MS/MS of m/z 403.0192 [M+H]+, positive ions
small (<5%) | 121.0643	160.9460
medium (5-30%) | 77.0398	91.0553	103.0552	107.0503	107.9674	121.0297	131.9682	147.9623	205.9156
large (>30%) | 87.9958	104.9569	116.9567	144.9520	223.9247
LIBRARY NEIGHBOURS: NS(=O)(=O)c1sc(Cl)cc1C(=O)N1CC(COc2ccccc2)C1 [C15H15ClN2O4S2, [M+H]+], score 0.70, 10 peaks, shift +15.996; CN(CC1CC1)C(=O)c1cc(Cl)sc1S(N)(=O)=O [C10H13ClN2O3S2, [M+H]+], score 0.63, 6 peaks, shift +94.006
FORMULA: C15H15ClN2O5S2
DIAGNOSTIC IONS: 77.0398 = phenyl
SMILES: c1ccc2c(c1)OC(CN(C)C(=O)c1cc(Cl)sc1S(N)(=O)=O)CO2
INSTRUMENT: Bruker timsTOF Pro 2
COLLISION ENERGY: 60 eV
CCS: 183.0
